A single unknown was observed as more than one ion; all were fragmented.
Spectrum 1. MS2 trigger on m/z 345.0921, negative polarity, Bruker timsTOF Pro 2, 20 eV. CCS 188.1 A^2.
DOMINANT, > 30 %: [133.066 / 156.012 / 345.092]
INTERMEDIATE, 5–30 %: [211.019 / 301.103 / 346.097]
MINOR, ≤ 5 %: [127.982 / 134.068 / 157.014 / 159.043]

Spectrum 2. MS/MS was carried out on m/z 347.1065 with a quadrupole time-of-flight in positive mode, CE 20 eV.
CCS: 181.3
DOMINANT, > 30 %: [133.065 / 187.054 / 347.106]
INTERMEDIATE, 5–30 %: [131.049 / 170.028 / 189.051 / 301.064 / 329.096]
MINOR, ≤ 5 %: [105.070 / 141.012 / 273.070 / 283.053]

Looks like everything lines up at 346.0994 from 345.0921 as [M-H]-; 346.0992 from 347.1065 as [M+H]+ neutral.
1. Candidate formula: C17H18N2O4S
2. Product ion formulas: from the [M+H]+ precursor, 329.096 C17H17N2O3S+, 301.064 C15H13N2O3S+, 170.028 C7H8NO2S+, 133.065 C9H9O+, 131.049 C9H7O+
3. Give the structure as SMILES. CCOC(=O)c1csc(CNC(=O)C2CCOc3ccccc32)n1
